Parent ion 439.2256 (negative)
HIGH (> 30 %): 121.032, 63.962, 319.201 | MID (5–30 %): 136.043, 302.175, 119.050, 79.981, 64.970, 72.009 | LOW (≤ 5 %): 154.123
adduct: [M-H]-
formula: C22H36N2O5S
fragments: 319.201 C18H27N2O3-, 302.175 C18H24NO3-, 136.043 C4H10NO2S-, 121.032 C4H9O2S-, 119.050 C8H7O-, 79.981 H2NO2S-, 64.970 HO2S-, 63.962 O2S-
class: Carboxylic acids and derivatives / Amino acids, peptides, and analogues
smiles: CCCCS(=O)(=O)NC(Cc1ccc(OCCCCC2CCNCC2)cc1)C(=O)O
name: tirofiban
instrument: Orbitrap ID-X
collision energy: 45% (normalized)
